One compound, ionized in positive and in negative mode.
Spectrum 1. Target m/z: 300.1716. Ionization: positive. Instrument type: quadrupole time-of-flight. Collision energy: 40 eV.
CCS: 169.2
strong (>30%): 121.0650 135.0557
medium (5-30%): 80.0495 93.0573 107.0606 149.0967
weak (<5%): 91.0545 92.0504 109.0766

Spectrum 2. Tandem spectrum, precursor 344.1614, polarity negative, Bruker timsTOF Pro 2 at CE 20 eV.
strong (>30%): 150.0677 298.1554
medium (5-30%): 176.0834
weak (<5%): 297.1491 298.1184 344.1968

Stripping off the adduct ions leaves 299.1643 from 300.1716 as [M+H]+, 299.1632 from 344.1614 as [M+HCOO]-.
formula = C17H21N3O2
fragments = from the [M+HCOO]- precursor, 298.1554 C17H20N3O2-, 176.0834 C9H10N3O-, 150.0677 C7H8N3O-
smiles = COc1cccc(CC(C)NC(=O)NCc2ccncc2)c1
